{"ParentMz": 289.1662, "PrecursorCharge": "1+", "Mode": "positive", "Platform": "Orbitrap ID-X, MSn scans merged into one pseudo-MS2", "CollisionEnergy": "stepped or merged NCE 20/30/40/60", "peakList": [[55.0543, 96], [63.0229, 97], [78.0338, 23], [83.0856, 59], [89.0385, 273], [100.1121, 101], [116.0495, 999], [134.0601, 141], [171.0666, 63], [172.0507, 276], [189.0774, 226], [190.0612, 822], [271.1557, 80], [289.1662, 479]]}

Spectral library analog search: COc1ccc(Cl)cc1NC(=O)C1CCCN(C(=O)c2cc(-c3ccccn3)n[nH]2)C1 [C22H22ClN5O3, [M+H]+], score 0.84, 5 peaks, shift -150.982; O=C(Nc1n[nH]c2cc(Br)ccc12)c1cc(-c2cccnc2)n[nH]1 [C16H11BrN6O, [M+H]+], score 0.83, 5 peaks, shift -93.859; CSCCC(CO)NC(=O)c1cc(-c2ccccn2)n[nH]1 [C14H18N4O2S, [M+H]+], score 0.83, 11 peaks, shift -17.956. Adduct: [M+H]+. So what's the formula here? C15H20N4O2. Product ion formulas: 189.0774 C9H9N4O+, 172.0507 C9H6N3O+, 100.1121 C6H14N+, 63.0229 C5H3+, 55.0543 C4H7+. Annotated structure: CCC(C)C(CO)NC(=O)c1cc(-c2ccccn2)n[nH]1.
